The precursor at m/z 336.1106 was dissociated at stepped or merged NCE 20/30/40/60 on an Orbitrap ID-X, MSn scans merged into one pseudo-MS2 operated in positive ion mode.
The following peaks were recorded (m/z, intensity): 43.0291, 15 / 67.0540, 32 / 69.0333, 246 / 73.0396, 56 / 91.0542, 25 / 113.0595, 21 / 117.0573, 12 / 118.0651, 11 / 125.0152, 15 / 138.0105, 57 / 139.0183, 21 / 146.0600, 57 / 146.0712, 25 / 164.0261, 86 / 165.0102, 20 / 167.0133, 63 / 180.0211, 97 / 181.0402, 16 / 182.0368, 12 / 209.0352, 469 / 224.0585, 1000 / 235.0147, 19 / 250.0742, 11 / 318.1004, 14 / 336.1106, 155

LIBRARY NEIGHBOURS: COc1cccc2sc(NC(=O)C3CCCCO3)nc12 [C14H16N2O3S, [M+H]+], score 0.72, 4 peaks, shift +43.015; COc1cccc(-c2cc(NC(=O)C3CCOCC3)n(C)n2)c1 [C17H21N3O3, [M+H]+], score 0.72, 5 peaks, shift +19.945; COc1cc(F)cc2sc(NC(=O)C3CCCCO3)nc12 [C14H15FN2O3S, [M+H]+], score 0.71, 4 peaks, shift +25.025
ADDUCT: [M+H]+
NEUTRAL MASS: 335.1037
FORMULA: C16H18ClN3O3
GROUPS: amide, methoxy, benzene ring, pyrazole, aryl chloride
SMILES: COc1ccc(Cl)cc1-c1cc(NC(=O)CC2CCOC2)n[nH]1
